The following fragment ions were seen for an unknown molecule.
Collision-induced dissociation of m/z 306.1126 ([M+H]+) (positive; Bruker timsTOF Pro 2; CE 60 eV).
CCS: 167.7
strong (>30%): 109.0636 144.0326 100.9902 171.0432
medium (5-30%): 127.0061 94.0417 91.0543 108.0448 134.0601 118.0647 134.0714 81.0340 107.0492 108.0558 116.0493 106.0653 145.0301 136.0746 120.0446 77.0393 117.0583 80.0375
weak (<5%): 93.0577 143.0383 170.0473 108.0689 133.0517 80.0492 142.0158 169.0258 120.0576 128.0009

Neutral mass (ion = [M+H]+): 306.1126 - 1.0073 = 305.1053 Da.
46 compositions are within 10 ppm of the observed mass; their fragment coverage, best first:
C10H17FN5O3P +0.1 ppm, 100%
C14H16ClN5O +3.2 ppm, 100%
C13H16N5O2P +3.8 ppm, 100%
C12H12FN7O2 +5.5 ppm, 100%
C10H20N5O2PS -7.2 ppm, 100%
Fragments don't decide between C14H16ClN5O and C13H16N5O2P here. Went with C14H16ClN5O (+3.2 ppm, RDBE 9).
Interpretation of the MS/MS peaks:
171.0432 C6H8ClN4+, loss of C8H9NO
134.0714 C7H8N3+, loss of C7H9ClN2O
134.0601 C8H8NO+, loss of C6H9ClN4
118.0647 C8H8N+, loss of C6H9ClN4O
116.0493 C8H6N+, loss of C6H11ClN4O
108.0448 C6H6NO+, loss of C8H11ClN4
107.0492 C7H7O+, loss of C7H10ClN5
It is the C14H16ClN5O compound drawn as Nc1ncnc(N2CCN(c3ccc(O)cc3)CC2)c1Cl.
